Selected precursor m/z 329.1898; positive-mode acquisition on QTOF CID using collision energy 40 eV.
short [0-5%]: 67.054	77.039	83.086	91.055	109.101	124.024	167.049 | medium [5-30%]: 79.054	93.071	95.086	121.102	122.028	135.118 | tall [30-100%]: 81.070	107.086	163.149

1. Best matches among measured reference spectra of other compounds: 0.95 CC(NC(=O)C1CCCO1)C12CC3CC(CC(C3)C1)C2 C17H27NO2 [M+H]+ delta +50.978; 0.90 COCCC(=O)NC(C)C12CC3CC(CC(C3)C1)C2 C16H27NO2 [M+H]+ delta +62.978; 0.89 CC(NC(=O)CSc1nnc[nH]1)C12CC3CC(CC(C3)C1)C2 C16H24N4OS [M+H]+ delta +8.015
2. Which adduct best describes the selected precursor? [M+H]+
3. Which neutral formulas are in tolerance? C16H28N2O3S (+1.4 ppm), C15H30ClFO4 (+2.6 ppm), C12H27F2N4O2P (-4.4 ppm); 34 CHNOPSFCl formulas within 10 ppm
4. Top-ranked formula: C16H28N2O3S
5. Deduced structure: CC(NS(C)(=O)=O)C(=O)NC(C)C12CC3CC(CC(C3)C1)C2
